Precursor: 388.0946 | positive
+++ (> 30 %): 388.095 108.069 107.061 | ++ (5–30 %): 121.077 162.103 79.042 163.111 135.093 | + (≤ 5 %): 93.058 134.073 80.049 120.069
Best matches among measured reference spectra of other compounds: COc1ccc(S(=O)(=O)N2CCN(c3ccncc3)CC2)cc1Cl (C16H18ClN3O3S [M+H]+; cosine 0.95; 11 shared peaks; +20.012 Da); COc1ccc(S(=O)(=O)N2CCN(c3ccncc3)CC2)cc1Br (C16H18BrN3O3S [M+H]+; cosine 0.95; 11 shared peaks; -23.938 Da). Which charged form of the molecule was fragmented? [M+H]+. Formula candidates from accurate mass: C16H16F3N3O3S (+2.3 ppm), C12H15F5N5O2P (-2.7 ppm), C11H19F2N5O4S2 (+6.9 ppm); 163 CHNOPSFCl formulas within 10 ppm. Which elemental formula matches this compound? C16H16F3N3O3S. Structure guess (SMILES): c1cc(OC(F)(F)F)ccc1S(=O)(=O)N1CCN(c2ccncc2)CC1. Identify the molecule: 1-(pyridin-4-yl)-4-[4-(trifluoromethoxy)benzenesulfonyl]piperazine. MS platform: Bruker timsTOF Pro 2. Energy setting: stepped 20/40/60 eV. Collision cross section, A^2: 187.9.
